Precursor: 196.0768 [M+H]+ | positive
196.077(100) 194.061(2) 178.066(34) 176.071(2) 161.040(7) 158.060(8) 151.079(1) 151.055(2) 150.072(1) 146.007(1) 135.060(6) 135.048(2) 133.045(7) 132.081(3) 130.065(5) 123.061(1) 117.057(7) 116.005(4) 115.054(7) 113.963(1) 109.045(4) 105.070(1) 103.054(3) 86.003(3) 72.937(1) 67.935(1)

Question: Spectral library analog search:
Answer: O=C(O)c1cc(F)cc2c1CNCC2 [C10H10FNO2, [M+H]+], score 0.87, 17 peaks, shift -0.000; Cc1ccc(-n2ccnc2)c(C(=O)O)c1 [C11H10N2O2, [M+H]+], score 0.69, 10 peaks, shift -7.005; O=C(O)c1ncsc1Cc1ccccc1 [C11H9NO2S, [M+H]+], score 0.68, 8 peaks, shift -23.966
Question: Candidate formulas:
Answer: C10H10FNO2 (-0.2 ppm), C5H11ClFN5 (+4.2 ppm)
Question: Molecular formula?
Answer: C10H10FNO2
Question: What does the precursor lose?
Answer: H2O (water) to 178.066
Question: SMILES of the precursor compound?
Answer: O=C(O)c1ccc(F)c2c1CNCC2
Question: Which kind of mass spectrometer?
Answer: Orbitrap ID-X
Question: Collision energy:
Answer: merged NCE 20/45/60
